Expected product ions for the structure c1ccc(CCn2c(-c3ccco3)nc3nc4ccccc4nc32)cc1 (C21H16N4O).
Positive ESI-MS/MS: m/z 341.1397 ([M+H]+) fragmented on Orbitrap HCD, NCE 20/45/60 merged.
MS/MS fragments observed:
(79.054,11) C6H7+
(95.049,4)
(103.054,8) C8H7+
(105.070,89) C8H9+
(209.082,5) C12H9N4+
(237.077,35) C13H9N4O+
(341.140,100) C21H17N4O+
